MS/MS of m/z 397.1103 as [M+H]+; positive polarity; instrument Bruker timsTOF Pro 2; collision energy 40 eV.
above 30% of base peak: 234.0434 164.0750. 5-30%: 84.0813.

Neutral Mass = 396.1023
Precursor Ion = C17H22ClN4O3S+
Fragments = 234.0434 C11H9ClN3O+, 164.0750 C6H14NO2S+, 84.0813 C5H10N+
Formula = C17H21ClN4O3S
Rdbe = 9
Groups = urea; benzene ring; pyrrolidine; pyrazole; aryl chloride
Smiles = Cc1cc(NC(=O)N2CCC(CS(C)(=O)=O)C2)nn1-c1cccc(Cl)c1
Name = N-[1-(3-chlorophenyl)-5-methyl-1H-pyrazol-3-yl]-3-(methanesulfonylmethyl)pyrrolidine-1-carboxamide
